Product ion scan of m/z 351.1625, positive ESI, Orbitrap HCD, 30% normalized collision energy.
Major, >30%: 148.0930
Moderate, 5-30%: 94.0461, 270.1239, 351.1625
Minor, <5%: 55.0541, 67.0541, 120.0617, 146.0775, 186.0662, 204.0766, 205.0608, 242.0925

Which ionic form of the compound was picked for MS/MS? [M+H]+. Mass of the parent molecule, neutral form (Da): 350.1554. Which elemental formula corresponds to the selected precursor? C17H21F2N4O2+. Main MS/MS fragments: 270.1239 C15H16N3O2+, 148.0930 C7H12F2N+, 94.0461 C3H6F2N+. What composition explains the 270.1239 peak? C15H16N3O2+. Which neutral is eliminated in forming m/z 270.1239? C2H5F2N. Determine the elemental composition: C17H20F2N4O2. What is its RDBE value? 9. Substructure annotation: amide, tertiary amine, pyridine, piperidine. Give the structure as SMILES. Cc1cc(-c2nc(C(=O)NC3CCN(CC(F)F)CC3)co2)ccn1.
